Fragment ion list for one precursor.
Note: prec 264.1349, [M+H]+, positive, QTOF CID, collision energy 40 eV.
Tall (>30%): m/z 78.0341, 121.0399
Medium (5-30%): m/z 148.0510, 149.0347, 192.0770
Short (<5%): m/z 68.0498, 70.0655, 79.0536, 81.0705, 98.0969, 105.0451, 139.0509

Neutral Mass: 263.1270
Precursor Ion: C13H18N3O3+
Fragments: 148.0510 C7H6N3O+, 121.0399 C6H5N2O+, 78.0341 C5H4N+
Formula: C13H17N3O3
Rdbe: 7
Groups: amide; pyridine; morpholine
Smiles: CCC1CN(C(=O)c2ccc(C(N)=O)cn2)CCO1
